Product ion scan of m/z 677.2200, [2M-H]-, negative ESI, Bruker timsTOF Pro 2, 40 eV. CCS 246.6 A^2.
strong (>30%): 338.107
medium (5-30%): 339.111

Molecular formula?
C16H21NO5S
Which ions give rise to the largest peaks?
338.107 C16H20NO5S-
What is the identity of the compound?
2-(4-methanesulfonylbenzamido)-2-methylcyclohexane-1-carboxylic acid
Identify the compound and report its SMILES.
CC1(NC(=O)c2ccc(S(C)(=O)=O)cc2)CCCCC1C(=O)O
